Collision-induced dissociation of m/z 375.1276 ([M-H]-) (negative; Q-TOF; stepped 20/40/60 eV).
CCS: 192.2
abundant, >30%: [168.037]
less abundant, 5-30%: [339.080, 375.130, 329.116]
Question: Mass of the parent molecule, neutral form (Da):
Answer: 376.1347
Question: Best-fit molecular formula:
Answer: C18H18F2N4O3
Question: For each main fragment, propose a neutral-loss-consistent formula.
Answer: 168.037 C7H4F2N3-
Question: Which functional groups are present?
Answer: amide; methoxy; benzene ring; pyridine
Question: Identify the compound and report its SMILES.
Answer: COc1ccc(CCNC(=O)c2ccc3nnc(C(F)F)n3c2)cc1OC
